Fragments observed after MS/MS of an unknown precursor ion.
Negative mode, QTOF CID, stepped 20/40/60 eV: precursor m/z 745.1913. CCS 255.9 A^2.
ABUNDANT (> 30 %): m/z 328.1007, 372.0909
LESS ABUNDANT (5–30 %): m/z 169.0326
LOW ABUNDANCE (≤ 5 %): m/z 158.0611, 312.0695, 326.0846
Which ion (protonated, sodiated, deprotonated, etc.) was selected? [2M-H]-. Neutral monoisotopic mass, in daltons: 373.0984. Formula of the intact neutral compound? C19H19NO5S. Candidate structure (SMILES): O=C(O)C1Cc2ccccc2CN1C(=O)c1cc(S(C)(=O)=O)ccc1C.
